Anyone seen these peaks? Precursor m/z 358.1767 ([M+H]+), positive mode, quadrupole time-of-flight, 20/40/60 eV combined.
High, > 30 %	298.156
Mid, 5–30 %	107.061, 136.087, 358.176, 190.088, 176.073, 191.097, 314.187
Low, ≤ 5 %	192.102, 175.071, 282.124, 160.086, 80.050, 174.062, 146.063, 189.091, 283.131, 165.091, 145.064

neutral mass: 357.1689
precursor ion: C19H24N3O4+
fragments: 298.156 C17H20N3O2+, 136.087 C7H10N3+, 107.061 C6H7N2+
neutral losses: C2H4O2 (acetic acid) to 298.156
formula: C19H23N3O4
rdbe: 10
groups: carboxylic acid, methoxy, tertiary amine, benzene ring
smiles: COc1cc2c(cc1OC)C(CC(=O)O)N(Cc1nccnc1C)CC2
